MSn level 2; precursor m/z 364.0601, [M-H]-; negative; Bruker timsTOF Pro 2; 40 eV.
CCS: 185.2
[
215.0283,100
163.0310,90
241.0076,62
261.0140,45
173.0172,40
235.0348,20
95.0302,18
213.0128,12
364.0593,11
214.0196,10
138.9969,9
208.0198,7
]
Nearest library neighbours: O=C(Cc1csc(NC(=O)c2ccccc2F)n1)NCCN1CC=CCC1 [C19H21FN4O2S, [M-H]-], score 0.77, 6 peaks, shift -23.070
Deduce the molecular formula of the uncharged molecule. C16H16FN3O2S2
Assign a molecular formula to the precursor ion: C16H15FN3O2S2-
Assign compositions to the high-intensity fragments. 261.0140 C12H6FN2O2S-; 241.0076 C12H5N2O2S-; 235.0348 C11H8FN2OS-; 215.0283 C11H7N2OS-; 173.0172 C9H5N2S-
What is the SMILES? C(=O)(Nc1nc(CC(=O)N2CCSCC2)cs1)c1ccccc1F
